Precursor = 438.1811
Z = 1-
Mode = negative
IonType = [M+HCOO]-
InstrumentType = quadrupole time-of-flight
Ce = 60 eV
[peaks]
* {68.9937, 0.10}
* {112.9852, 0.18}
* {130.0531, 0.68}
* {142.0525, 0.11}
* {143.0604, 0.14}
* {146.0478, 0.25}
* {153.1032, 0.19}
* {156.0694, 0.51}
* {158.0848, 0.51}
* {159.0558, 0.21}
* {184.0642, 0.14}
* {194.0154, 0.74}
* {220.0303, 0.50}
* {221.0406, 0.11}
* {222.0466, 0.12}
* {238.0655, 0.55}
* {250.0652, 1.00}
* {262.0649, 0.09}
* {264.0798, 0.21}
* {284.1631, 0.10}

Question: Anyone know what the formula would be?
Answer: C18H27N5O3S
Question: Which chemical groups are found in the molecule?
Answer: amide; secondary amine; sulfonamide; benzene ring; pyrrolidine; imidazole
Question: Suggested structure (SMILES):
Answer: CN(C)S(=O)(=O)c1ccc2c(c1)nc(CCC(=O)NCC1CCCN1)n2C
